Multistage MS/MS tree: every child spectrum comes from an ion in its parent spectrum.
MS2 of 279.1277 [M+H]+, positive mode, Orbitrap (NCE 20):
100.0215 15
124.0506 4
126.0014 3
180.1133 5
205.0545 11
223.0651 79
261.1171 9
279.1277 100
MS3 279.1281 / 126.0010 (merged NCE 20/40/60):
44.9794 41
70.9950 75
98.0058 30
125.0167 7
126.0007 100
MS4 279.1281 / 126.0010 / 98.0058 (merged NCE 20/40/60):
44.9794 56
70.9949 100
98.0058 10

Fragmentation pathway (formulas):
C13H19N4OS+, minus C8H15N3 gives C5H4NOS+, minus CO gives C4H4NS+
FORMULA: C13H18N4OS
SMILES: CCC(C)n1nc(NC(=O)c2scnc2C)cc1C
